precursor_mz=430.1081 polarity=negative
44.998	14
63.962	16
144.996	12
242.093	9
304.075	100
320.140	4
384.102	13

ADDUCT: [M+HCOO]-
NEUTRAL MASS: 385.1096
CANDIDATE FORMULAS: C19H19N3O4S (+0.7 ppm), C12H13F6N7O (+3.4 ppm), C11H23F4N3O3S2 (-4.7 ppm); 68 CHNOPSFCl formulas within 5 ppm
FORMULA: C19H19N3O4S
FRAGMENTS: 384.102 C19H18N3O4S-; 304.075 C14H14N3O3S-; 63.962 O2S-
SMILES: Cn1nc(-c2ccccc2)cc1C(=O)N1CC(S(=O)(=O)Cc2ccco2)C1
INSTRUMENT: Orbitrap ID-X
COLLISION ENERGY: NCE 20%
